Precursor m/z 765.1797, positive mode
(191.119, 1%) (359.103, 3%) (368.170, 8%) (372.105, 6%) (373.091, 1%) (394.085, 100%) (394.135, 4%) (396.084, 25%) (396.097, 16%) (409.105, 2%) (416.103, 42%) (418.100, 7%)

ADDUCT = [2M+Na]+
FORMULA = C17H22ClNO4S
GROUPS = amide, sulfone, benzene ring, morpholine, aryl chloride
SMILES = CC(C)(C(=O)N1CCOC(c2cccc(Cl)c2)C1)S(=O)(=O)C1CC1
INSTRUMENT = Bruker timsTOF Pro 2
COLLISION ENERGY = 40 eV
CCS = 253.9
